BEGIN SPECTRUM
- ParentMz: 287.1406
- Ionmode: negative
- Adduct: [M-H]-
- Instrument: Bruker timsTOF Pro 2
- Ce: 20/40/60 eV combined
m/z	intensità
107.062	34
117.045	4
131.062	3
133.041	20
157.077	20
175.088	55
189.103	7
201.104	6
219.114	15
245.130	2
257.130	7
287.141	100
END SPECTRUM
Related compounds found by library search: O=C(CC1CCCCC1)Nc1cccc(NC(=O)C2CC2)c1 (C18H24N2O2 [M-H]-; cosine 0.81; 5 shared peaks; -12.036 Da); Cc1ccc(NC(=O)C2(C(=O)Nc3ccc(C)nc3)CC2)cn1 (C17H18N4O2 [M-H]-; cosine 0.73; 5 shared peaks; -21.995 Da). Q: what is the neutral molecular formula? C16H20N2O3. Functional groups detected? amide; lactam; benzene ring. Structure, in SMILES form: C1COCC(C(=O)N2c3ccccc3NC(=O)CC2C)C1.
